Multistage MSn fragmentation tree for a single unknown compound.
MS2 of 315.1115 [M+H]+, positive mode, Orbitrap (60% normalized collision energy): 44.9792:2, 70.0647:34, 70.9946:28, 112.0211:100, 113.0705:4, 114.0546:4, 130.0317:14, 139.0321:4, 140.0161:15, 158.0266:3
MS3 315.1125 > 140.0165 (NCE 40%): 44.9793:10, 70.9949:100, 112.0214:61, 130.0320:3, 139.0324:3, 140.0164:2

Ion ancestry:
C12H19N4O4S+ -(C6H13N3O3)-> C6H6NOS+
Assigned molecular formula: C12H18N4O4S. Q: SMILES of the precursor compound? Cc1nc(CC(=O)NC(CCCNC(N)=O)C(=O)O)cs1.
